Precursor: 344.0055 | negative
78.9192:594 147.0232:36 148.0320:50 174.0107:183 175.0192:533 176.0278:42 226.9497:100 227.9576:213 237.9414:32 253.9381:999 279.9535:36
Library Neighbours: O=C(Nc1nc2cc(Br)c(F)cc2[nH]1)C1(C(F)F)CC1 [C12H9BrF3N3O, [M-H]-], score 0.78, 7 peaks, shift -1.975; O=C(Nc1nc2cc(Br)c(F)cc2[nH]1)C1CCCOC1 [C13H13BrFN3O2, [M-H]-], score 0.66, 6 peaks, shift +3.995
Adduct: [M-H]-
Formula: C12H13BrFN3O3
Smiles: COCC(OC)C(=O)Nc1nc2cc(Br)c(F)cc2[nH]1
Instrument: Bruker timsTOF Pro 2
Collision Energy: 60 eV
Ccs: 170.0
